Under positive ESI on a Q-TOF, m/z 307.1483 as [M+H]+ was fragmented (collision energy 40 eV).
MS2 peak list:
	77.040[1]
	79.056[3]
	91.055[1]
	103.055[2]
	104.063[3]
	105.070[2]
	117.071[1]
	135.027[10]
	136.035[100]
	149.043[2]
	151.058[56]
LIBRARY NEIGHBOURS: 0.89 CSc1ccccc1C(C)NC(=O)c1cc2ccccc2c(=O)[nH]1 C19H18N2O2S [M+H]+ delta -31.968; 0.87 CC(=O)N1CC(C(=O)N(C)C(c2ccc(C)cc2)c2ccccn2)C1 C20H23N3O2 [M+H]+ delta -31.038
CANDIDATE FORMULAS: C14H16F2N6 (+1.9 ppm), C16H22N2O2S (+2.7 ppm), C15H24ClFO3 (+4.0 ppm), C11H23ClN6S (+5.5 ppm), C11H22F4N2OS (+6.9 ppm); 34 CHNOPSFCl formulas within 10 ppm
FORMULA: C16H22N2O2S
SMILES: CSc1ccccc1C(C)NC(=O)NC1C=CC(CO)C1
NAME: 3-[(1S,4R)-4-(hydroxymethyl)cyclopent-2-en-1-yl]-1-[(1R)-1-[2-(methylsulfanyl)phenyl]ethyl]urea
